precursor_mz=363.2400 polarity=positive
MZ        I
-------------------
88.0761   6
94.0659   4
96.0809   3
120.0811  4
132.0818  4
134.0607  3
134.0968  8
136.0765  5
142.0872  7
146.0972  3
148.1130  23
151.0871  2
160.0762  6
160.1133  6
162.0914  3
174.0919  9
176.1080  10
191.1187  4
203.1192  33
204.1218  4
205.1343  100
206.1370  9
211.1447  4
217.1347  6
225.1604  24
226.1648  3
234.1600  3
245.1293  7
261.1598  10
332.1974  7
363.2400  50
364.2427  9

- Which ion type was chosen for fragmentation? [M+H]+
- Formula: C19H30N4O3
- Structure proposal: CNC(=O)c1ccc(C2CCCCN2CCC(=O)N2CCOCC2)n1C
- Identify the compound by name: N,1-dimethyl-5-{1-[3-(morpholin-4-yl)-3-oxopropyl]piperidin-2-yl}-1H-pyrrole-2-carboxamide
- Instrument: Bruker timsTOF Pro 2
- Which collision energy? stepped 20/40/60 eV
- Collision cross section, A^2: 186.7
